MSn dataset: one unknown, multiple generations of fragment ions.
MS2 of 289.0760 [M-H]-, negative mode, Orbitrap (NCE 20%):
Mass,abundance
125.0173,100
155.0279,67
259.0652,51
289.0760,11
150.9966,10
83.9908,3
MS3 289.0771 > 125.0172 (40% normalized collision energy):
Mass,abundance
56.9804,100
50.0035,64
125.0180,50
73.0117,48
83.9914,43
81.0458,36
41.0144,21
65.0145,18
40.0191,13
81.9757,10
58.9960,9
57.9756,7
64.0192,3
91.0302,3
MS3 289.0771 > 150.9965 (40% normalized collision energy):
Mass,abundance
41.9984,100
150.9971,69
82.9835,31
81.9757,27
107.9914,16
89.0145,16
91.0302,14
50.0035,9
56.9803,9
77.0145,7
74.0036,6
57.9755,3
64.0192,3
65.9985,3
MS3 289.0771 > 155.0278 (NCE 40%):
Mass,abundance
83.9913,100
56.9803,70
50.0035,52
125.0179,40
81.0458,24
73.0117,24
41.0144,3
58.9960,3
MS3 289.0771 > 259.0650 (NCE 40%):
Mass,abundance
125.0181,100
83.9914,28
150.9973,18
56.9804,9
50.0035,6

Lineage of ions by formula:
C13H13N4O2S- -(C8H8N2O2)-> C5H5N2S-
C13H13N4O2S- -(C7H10N2O)-> C6H3N2OS-
C13H13N4O2S- -(C7H6N2O)-> C6H7N2OS-
C13H13N4O2S- -(CH2O)-> C12H11N4OS-
What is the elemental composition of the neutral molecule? C13H14N4O2S. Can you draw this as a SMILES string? O=C(NCc1cccnc1)Nc1nc2c(s1)COCC2.
